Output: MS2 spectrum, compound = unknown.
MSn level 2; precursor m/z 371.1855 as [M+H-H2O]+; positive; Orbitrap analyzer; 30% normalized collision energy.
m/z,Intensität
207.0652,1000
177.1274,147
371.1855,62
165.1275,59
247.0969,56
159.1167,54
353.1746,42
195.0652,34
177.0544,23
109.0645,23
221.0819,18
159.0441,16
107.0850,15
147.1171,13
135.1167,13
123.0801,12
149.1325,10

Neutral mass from [M+H-H2O]+: 371.1855 + 17.0033 = 388.1888 Da.
Against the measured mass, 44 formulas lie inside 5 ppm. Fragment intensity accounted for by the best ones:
C22H28O6 +0.5 ppm, 98%
C20H30F2O3S +1.1 ppm, 94%
C17H29ClN4O4 +2.7 ppm, 95%
C16H29N4O5P +3.2 ppm, 95%
C15H25FN6O5 +4.5 ppm, 96%
Fragments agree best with C22H28O6, which has 9 rings plus double bonds and a +0.5 ppm error.
Main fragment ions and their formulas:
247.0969 C14H15O4+, loss of C8H12O
207.0652 C11H11O4+, loss of C11H16O
177.1274 C12H17O+, loss of C10H10O4
165.1275 C11H17O+, loss of C11H10O4
159.1167 C12H15+, loss of C10H12O5
Product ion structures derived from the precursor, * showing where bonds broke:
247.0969 *C(C)=CCc1c(O)c2c(c(C)c1OC)COC2=O
207.0652 *Cc1c(O)c2c(c(C)c1OC)COC2=O
177.1274 *CC=C(C)CCC=C(C)CCC(*)=O
165.1275 *C=C(C)CCC=C(C)CCC(*)=O
Output: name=Mycophenolic acid IV; formula=C22H28O6; smiles=COc1c(C)c2c(c(O)c1CC=C(C)CCC=C(C)CCC(=O)O)C(=O)OC2
What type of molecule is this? Prenol lipids / Terpene lactones
